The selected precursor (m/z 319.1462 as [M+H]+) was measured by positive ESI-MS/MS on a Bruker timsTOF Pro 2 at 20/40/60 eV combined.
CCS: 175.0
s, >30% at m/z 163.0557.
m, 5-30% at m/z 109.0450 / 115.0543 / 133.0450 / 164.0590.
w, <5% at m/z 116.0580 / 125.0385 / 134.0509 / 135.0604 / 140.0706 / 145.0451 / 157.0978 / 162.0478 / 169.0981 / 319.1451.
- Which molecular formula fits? C17H19FN2O3
- Key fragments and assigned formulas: 163.0557 C10H8FO+; 157.0978 C7H13N2O2+; 145.0451 C10H6F+; 140.0706 C7H10NO2+; 135.0604 C9H8F+; 133.0450 C9H6F+; 115.0543 C9H7+; 109.0450 C7H6F+
- Key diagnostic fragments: 109.0450 = fluorobenzyl
- Structure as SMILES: C(NC(=O)C1CCN(C)C(=O)C1)c1oc2ccc(F)cc2c1C
- Name: N-[(5-fluoro-3-methyl-1-benzofuran-2-yl)methyl]-1-methyl-2-oxopiperidine-4-carboxamide
